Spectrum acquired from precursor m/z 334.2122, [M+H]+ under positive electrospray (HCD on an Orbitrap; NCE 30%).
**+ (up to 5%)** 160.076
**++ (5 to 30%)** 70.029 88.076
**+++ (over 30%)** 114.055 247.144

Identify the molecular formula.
C18H27N3O3
Canonical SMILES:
Cc1cccc(C(CNC(=O)N2CCOCC2)N2CCOCC2)c1
